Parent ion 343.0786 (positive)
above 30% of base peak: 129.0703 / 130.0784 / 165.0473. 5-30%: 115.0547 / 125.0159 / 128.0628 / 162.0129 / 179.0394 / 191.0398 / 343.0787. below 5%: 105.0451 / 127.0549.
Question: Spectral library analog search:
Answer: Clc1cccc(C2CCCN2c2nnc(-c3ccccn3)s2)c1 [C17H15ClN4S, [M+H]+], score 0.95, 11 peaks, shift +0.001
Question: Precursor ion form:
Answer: [M+H]+
Question: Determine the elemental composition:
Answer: C17H15ClN4S
Question: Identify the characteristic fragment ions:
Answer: 125.0159 = chlorobenzyl
Question: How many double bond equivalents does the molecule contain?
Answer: 12
Question: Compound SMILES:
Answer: Clc1ccc(C2CCCN2c2nnc(-c3ccccn3)s2)cc1
Question: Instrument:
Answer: Bruker timsTOF Pro 2
Question: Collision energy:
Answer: 40 eV
Question: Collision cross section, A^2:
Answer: 177.9
